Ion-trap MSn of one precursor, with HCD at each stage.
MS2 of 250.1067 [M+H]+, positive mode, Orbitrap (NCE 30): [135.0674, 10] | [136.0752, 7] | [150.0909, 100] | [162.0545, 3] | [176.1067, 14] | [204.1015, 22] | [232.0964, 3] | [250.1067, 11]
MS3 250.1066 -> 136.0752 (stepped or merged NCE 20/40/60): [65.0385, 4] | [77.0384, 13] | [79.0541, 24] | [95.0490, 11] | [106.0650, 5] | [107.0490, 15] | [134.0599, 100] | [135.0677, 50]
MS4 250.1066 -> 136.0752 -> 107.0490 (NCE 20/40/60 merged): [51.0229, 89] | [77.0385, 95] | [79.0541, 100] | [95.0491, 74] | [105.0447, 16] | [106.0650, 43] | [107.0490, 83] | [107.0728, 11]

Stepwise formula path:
C13H16NO4+ -(C5H6O3)-> C8H10NO+ -(CH3N)-> C7H7O+
Identify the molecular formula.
C13H15NO4
Suggested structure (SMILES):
COc1ccc(C)cc1N1CC(C(=O)O)CC1=O
